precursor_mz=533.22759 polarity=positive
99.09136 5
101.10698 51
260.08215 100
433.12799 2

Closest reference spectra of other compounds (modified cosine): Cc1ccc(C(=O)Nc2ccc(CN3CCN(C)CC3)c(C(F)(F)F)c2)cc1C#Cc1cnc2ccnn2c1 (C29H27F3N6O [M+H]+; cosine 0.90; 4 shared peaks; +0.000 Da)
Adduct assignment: [M+H]+
Uncharged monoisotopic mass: 532.2198
Based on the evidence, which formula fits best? C29H27F3N6O
MS2 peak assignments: 260.08215 C16H10N3O+; 101.10698 C5H13N2+; 99.09136 C5H11N2+
Functional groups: amide, tertiary amine, benzene ring, pyridine, piperazine, pyrazole, trifluoromethyl
Compound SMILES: Cc1ccc(C(=O)Nc2ccc(CN3CCN(C)CC3)c(C(F)(F)F)c2)cc1C#Cc1cnc2[nH]ncc2c1
Instrument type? Orbitrap ID-X
Energy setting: NCE 30
